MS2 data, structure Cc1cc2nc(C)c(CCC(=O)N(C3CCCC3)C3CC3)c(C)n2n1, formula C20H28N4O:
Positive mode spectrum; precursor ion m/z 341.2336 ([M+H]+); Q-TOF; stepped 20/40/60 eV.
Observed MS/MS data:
106.0660[22] = C7H8N+;
126.1287[47] = C8H16N+;
133.0773[36];
147.0928[28];
159.0807[22];
174.1037[555] = C10H12N3+;
188.1192[20] = C11H14N3+;
216.1142[237] = C12H14N3O+;
273.1718[22] = C15H21N4O+;
341.2351[999] = C20H29N4O+
CCS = 187.0
